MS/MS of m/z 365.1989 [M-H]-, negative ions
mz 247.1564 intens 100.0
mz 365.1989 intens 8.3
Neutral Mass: 366.2056
Formula: C21H26N4O2
Fragments: 247.1564 C13H19N4O-
Groups: amide; benzene ring; piperidine; pyrazole
Smiles: Cn1nc2c(c1NC(=O)C1CCCN(C(=O)Cc3ccccc3)C1)CCC2
Instrument: Orbitrap ID-X
Collision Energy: NCE 20
